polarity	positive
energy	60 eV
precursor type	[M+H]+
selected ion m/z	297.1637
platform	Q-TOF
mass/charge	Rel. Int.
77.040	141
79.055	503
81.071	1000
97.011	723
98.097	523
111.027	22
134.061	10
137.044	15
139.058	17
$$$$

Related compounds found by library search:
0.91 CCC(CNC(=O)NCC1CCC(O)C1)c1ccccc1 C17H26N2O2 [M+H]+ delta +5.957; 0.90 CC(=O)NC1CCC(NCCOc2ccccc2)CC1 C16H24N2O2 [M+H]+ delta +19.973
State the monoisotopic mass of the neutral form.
296.1558
What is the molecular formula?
C15H24N2O2S
Which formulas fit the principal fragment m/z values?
98.097 C6H12N+; 97.011 C5H5S+; 81.071 C6H9+; 79.055 C6H7+; 77.040 C6H5+
Structure, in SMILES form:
CC(CNC(=O)NC1CCCCC1O)Cc1cccs1
